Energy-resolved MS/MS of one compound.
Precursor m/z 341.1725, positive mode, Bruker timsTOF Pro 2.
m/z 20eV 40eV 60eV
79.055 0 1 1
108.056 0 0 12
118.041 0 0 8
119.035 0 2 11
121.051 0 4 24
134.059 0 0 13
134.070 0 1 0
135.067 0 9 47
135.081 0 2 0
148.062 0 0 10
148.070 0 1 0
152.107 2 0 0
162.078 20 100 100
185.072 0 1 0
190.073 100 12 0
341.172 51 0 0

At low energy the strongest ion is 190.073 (C8H8N5O+), but at high energy 162.078 (C7H8N5+) outgrows it.
- Which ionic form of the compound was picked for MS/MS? [M+H]+
- Neutral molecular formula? C17H20N6O2
- Which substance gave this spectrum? N-[2-(2-methoxyphenyl)ethyl]-2-[methyl(7H-purin-6-yl)amino]acetamide
- Tentative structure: COc1ccccc1CCNC(=O)CN(C)c1ncnc2nc[nH]c12
